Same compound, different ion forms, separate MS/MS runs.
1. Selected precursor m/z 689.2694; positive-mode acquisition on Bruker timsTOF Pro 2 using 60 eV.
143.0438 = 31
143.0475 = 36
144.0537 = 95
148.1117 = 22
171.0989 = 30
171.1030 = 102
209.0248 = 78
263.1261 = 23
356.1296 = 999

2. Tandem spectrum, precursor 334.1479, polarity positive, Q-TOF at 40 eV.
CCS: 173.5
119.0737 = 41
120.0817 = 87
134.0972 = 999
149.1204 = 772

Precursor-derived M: 333.1401 from 689.2694 as [2M+Na]+; 333.1406 from 334.1479 as [M+H]+.
1. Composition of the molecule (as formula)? C18H23NO3S
2. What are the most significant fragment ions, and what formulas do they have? from the [M+H]+ precursor, 149.1204 C10H15N+; 134.0972 C9H12N+; 120.0817 C8H10N+; 119.0737 C8H9N+
3. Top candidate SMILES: CCc1cccc(CC)c1NS(=O)(=O)c1cc(C)ccc1OC
